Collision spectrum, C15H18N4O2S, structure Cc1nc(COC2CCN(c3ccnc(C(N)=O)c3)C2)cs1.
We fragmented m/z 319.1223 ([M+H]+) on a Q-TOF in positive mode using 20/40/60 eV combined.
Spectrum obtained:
70.996 55 | 91.055 33 | 105.048 53 | 112.022 218 C5H6NS+ | 117.057 39 C8H7N+ | 118.065 60 C8H8N+ | 128.050 20 C9H6N+ | 145.077 152 C9H9N2+ | 148.022 33 C8H6NS+ | 161.072 79 C9H9N2O+ | 163.087 22 C9H11N2O+ | 175.033 22 | 216.060 34 C11H10N3S+ | 217.069 36 | 244.091 110 C13H14N3S+ | 274.101 361 C14H16N3OS+ | 302.096 24 C15H16N3O2S+ | 319.123 1000 C15H19N4O2S+
CCS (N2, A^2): 175.6
